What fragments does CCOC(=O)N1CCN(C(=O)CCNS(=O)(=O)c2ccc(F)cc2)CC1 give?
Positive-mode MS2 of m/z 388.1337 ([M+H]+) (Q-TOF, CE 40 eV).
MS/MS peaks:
- tall, > 30 %: 113.072 [C5H9N2O+] 158.992 [C6H4FO2S+] 188.018 [C7H7FNO2S+]
- medium, 5–30 %: 87.092 [C4H11N2+] 95.030 [C6H4F+] 142.997 [C6H4FOS+] 159.113 [C7H15N2O2+] 213.124
Ion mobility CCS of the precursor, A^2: 187.6
